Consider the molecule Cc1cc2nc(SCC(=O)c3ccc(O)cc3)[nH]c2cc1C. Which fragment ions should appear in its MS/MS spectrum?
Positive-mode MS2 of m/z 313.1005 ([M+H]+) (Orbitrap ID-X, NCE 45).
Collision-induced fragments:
strong: 107.0488 [C7H7O+] 177.0481 [C9H9N2S+] 178.0559 [C9H10N2S+]
medium: 121.0281 [C7H5O2+] 147.0915 [C9H11N2+] 179.0637 [C9H11N2S+] 191.0637 [C10H11N2S+] 219.0590 [C11H11N2OS+] 313.1016 [C17H17N2O2S+]
weak: 159.0915 193.0793 [C10H13N2S+] 251.1180
